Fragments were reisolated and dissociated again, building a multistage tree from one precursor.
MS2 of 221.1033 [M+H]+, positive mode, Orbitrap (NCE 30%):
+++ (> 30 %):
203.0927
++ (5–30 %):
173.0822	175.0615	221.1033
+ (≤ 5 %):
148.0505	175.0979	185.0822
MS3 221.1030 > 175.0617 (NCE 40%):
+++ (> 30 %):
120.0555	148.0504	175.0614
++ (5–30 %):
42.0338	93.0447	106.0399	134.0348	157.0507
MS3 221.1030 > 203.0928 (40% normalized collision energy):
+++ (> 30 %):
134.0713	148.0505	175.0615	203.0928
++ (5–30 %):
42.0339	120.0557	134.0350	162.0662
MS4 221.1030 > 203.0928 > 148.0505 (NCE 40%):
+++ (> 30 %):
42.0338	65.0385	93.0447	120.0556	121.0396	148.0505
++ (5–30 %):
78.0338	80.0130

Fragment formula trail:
C10H13N4O2+ -(C2H6O)-> C8H7N4O+
C10H13N4O2+ -(H2O)-> C10H11N4O+ -(C3H5N)-> C7H6N3O+
Q: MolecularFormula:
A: C10H12N4O2
Q: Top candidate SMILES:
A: n1(C)cc(C(=O)O)c(-c2cnn(CC)c2)n1
